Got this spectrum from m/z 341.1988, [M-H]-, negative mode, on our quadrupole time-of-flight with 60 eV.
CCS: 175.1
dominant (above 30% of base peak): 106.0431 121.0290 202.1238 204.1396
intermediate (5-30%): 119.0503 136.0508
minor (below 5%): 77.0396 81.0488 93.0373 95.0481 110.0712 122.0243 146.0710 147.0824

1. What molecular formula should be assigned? C19H26N4O2
2. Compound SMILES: Cc1cc(NC(=O)N2CCC(CCc3ccc(O)cc3)CC2)n(C)n1
3. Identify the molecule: N-(1,3-dimethyl-1H-pyrazol-5-yl)-4-[2-(4-hydroxyphenyl)ethyl]piperidine-1-carboxamide
